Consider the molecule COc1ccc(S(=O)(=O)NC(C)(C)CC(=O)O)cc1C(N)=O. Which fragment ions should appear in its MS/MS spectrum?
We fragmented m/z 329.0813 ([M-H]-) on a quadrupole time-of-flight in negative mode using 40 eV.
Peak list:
79.982 4 H2NO2S-
107.038 19 C6H5NO-
150.044 4
156.012 41 C6H6NO2S-
171.000 42 C6H5NO3S-
186.024 100 C7H8NO3S-
229.029 16 C8H9N2O4S-
